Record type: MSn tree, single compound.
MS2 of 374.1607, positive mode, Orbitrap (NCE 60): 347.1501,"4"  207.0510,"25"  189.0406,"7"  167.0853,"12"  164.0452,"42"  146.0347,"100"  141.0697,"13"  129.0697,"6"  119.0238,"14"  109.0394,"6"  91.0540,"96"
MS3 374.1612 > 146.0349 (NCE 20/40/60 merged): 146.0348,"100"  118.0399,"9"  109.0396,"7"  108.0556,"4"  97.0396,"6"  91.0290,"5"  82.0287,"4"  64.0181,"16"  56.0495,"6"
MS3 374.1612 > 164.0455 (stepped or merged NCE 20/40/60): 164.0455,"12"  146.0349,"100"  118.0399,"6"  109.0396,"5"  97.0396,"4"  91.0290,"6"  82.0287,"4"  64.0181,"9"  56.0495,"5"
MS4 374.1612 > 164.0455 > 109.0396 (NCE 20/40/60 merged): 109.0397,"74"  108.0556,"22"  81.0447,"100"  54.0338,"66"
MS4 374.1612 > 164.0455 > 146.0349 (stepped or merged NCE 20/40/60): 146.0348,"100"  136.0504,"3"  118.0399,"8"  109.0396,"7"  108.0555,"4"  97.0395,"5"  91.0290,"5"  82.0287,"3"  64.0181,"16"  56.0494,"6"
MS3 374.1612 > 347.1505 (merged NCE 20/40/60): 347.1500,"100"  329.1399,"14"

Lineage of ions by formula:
C21H20N5O2+ -(C14H16N2O)-> C7H4N3O+
C21H20N5O2+ -(CHN)-> C20H19N4O2+
1. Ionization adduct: [M+H]+
2. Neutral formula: C21H19N5O2
3. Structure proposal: NC(=O)c1cnn2c(C(=O)N3C4C=C(c5ccccc5)CC3CC4)ccnc12
